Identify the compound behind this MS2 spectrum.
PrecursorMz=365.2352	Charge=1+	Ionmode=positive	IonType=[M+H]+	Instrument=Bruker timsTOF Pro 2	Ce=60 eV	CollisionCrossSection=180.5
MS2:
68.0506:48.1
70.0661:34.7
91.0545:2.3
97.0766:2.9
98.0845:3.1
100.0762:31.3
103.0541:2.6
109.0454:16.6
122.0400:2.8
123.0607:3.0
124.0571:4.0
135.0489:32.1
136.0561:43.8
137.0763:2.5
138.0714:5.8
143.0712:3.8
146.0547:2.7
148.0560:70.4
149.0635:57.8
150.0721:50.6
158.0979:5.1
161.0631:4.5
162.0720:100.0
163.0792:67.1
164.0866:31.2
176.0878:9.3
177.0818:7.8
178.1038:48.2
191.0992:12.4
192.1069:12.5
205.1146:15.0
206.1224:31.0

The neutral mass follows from [M+H]+ as 365.2352 - 1.0073 = 364.2279 Da.
Formula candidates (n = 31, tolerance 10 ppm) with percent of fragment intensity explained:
C19H29FN4O2 +1.3 ppm, 100%
C14H32N6O3S +6.2 ppm, 96%
C15H25FN10 +8.7 ppm, 95%
C24H29FN2 -9.8 ppm, 95%
In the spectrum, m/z 109.0454 is attributed to C7H6F+ from C19H29FN4O2, which C14H32N6O3S cannot reproduce.
Of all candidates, C19H29FN4O2 explains the product ions best (+1.3 ppm, RDBE 7).
Main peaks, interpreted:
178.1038 C11H13FN+, loss of C8H17N3O2
163.0792 C10H10FN+, loss of C9H20N3O2
162.0720 C10H9FN+, loss of C9H21N3O2
150.0721 C9H9FN+, loss of C10H21N3O2
149.0635 C9H8FN+, loss of C10H22N3O2
148.0560 C9H7FN+, loss of C10H23N3O2
136.0561 C8H7FN+, loss of C11H23N3O2
70.0661 C4H8N+, loss of C15H22FN3O2; pyrrolinium (proline/pyrrolidine immonium)
68.0506 C4H6N+, loss of C15H24FN3O2
Substructures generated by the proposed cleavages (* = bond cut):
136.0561 *NC(C)c1cc(F)ccc1*
68.0506 *C1CNC(*)C1
Solution: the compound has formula C19H29FN4O2 and SMILES COC1CNC(C(=O)NC(C)c2cc(F)ccc2N2CCN(C)CC2)C1.
